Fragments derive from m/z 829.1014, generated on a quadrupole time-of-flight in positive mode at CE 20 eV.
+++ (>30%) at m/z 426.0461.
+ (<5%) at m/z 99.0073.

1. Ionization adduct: [2M+Na]+
2. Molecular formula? C19H17NO5S2
3. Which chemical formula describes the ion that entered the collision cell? C38H34N2NaO10S4+
4. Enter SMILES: O=C(c1cc2ccccc2oc1=O)N(Cc1cccs1)C1CCS(=O)(=O)C1
